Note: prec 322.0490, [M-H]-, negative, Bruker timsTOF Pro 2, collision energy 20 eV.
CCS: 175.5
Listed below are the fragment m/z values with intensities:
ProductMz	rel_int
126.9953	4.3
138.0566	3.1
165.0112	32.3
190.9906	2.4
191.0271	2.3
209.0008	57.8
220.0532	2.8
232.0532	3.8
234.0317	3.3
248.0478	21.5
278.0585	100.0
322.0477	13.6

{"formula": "C15H14ClNO5", "smiles": "O=C(O)C1COCCN1C(=O)C1=Cc2cc(Cl)ccc2OC1", "name": "4-(6-chloro-2H-chromene-3-carbonyl)morpholine-3-carboxylic acid"}
